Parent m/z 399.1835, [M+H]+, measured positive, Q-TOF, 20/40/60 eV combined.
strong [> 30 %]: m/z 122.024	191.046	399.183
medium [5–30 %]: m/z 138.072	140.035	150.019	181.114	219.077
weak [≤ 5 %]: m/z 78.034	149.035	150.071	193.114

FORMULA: C21H23FN4O3
NAME: 6-[(1-{[4-(4-fluorophenyl)piperazin-1-yl]methyl}cyclopropyl)carbamoyl]pyridine-3-carboxylic acid
SMILES: O=C(O)c1ccc(C(=O)NC2(CN3CCN(c4ccc(F)cc4)CC3)CC2)nc1
